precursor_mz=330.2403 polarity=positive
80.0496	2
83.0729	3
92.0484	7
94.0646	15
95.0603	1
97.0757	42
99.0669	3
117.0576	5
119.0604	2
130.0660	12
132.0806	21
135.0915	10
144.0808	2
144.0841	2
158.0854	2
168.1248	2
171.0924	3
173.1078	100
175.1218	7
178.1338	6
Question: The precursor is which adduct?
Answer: [M+H]+
Question: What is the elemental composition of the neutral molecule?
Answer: C17H27N7
Question: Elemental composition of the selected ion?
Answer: C17H28N7+
Question: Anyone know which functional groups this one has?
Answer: tertiary amine, pyridine, pyrrolidine
Question: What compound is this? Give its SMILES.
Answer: C1CN(C)C(c2cccnc2)C1CN(C)Cc1nnnn1CCC
Question: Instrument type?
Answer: Bruker timsTOF Pro 2
Question: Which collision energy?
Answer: 40 eV
Question: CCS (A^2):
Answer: 180.5
